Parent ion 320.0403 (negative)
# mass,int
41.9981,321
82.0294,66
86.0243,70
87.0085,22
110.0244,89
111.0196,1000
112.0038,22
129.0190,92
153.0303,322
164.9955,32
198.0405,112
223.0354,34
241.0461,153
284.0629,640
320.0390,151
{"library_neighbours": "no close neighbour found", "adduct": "[M+Cl]-", "formula": "C9H11N5O6", "precursor_ion": "C9H11ClN5O6-", "neutral_losses": "ClH (hydrogen chloride) to 284.0629", "diagnostic_ions": "41.9981 = cyanate", "groups": "alcohol, pyrimidine", "smiles": "[N-]=[N+]=NC1(CO)OC(n2ccc(=O)[nH]c2=O)C(O)C1O", "instrument": "Orbitrap ID-X", "collision_energy": "stepped or merged NCE 15/20/60"}
